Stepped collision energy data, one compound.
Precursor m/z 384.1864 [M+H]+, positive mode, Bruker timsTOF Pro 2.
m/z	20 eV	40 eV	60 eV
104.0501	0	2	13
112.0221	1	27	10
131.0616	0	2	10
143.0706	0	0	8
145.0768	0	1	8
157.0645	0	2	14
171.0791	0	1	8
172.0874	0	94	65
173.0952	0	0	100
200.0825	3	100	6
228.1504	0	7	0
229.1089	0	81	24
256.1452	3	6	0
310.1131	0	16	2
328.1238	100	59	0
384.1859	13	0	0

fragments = 328.1238 C16H18N5OS+; 310.1131 C16H16N5S+; 229.1089 C12H13N4O+; 200.0825 C11H10N3O+; 172.0874 C10H10N3+; 112.0221 C5H6NS+
formula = C20H25N5OS
smiles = Cc1csc(CNC(=O)c2cc(C3CC3)nc3c2c(C)nn3C(C)(C)C)n1
